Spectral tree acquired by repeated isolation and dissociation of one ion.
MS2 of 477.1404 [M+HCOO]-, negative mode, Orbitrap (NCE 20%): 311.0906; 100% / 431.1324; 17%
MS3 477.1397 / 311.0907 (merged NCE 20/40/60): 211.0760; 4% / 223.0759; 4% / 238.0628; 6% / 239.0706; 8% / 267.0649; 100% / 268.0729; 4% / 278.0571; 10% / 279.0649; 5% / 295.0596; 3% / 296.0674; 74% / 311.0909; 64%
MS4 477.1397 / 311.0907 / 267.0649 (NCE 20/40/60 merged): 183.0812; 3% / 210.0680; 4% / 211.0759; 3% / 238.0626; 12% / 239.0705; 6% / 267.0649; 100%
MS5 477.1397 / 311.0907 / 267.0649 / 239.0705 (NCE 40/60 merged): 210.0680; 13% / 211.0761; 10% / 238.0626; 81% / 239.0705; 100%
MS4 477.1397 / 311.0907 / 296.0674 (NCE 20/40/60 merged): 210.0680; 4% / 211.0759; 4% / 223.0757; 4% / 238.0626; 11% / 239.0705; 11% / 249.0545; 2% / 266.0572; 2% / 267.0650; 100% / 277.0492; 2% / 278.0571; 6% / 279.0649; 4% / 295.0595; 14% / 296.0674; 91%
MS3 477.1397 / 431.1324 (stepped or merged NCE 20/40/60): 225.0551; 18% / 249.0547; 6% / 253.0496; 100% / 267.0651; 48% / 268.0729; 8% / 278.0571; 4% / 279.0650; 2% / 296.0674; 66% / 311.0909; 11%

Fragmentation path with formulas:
C23H25O11-, minus C5H10O6 gives C18H15O5-, minus C2H4O gives C16H11O4-, minus CO gives C15H11O3-
C23H25O11-, minus C5H10O6 gives C18H15O5-, minus CH3 gives C17H12O5-
C23H25O11-, minus CH2O2 gives C22H23O9-
formula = C22H24O9
class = Benzenoids / Anthracenes
np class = Polyketides > Polycyclic aromatic polyketides > Anthraquinones and anthrones
smiles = COc1c(O)ccc2c1C(=O)c1c(O)cc(C)cc1C2C1OC(CO)C(O)C(O)C1O
name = Homonataloin B
